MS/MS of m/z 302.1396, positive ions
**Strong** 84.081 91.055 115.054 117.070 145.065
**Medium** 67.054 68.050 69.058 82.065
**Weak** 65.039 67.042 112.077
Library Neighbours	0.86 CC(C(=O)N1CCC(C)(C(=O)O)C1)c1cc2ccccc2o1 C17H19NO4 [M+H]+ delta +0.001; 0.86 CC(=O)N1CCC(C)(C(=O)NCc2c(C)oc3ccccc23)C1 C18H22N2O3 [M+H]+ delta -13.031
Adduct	[M+H]+
Formula	C17H19NO4
Precursor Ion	C17H20NO4+
Fragments	145.065 C10H9O+, 115.054 C9H7+, 84.081 C5H10N+
Smiles	Cc1ccc2c(CC(=O)N3CCC(C)(C(=O)O)C3)coc2c1
Instrument	Bruker timsTOF Pro 2
Collision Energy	60 eV
Ccs	172.0
